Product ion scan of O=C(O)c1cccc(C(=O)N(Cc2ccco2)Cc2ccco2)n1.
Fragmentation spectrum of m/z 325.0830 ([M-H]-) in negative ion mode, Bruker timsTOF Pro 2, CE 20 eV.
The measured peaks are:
- over 30%: 200.059,201.067,325.083
- 5 to 30%: 158.062,253.097,281.094
- up to 5%: 105.022,144.046,172.039,176.070,186.055,199.050,199.057,237.066
